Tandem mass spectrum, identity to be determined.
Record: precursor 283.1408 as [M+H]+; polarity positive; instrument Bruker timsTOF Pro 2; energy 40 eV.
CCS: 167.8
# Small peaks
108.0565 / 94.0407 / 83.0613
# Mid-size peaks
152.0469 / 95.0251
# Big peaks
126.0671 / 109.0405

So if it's [M+H]+, the molecule itself is 283.1408 - 1.0073 = 282.1335 Da.
There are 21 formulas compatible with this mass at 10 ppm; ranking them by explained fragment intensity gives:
C9H19FN4O5 -1.5 ppm, 100%
C12H18N4O4 +2.5 ppm, 100%
C10H23N2O5P -3.3 ppm, 100%
C10H15FN8O -6.2 ppm, 95%
Candidate C12H18N4O4 preferred (+2.5 ppm, RDBE 6); candidates such as C9H19FN4O5 achieve the same coverage only with more heteroatom kinds.
Fragment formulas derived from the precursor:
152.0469 C6H6N3O2+, loss of C6H13NO2
126.0671 C5H8N3O+, loss of C7H11NO3
109.0405 C5H5N2O+, loss of C7H14N2O3
108.0565 C5H6N3+, loss of C7H13NO4
95.0251 C4H3N2O+, loss of C8H16N2O3
94.0407 C4H4N3+, loss of C8H15NO4
Here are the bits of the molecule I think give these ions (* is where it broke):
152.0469 *C(=O)Nc1ccnc(OC)n1
126.0671 *Nc1ccnc(OC)n1
109.0405 *c1ccnc(OC)n1
95.0251 *Oc1nccc(*)n1
Name: 1-[(4-hydroxyoxan-4-yl)methyl]-3-(2-methoxypyrimidin-4-yl)urea; Formula: C12H18N4O4; SMILES: COc1nccc(NC(=O)NCC2(O)CCOCC2)n1
